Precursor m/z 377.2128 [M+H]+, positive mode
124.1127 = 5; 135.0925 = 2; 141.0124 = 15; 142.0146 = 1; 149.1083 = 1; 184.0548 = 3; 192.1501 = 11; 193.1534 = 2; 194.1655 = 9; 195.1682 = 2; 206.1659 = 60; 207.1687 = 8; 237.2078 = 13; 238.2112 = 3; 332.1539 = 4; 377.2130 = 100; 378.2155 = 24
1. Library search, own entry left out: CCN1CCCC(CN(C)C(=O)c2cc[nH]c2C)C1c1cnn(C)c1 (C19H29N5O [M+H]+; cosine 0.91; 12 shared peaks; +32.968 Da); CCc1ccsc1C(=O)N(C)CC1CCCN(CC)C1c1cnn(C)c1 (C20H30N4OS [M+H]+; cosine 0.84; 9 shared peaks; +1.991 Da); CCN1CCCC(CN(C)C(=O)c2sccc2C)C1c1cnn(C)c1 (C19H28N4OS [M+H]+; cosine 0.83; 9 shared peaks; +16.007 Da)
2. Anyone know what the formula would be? C18H28N6OS
3. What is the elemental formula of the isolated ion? C18H29N6OS+
4. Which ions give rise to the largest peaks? 237.2078 C13H25N4+, 206.1659 C12H20N3+, 194.1655 C11H20N3+, 192.1501 C11H18N3+, 141.0124 C5H5N2OS+
5. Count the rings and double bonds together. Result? 8
6. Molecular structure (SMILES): CCN1CCCC(CN(C)C(=O)NCc2cscn2)C1c1cnn(C)c1
7. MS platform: Bruker timsTOF Pro 2
8. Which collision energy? 20 eV
9. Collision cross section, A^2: 187.1
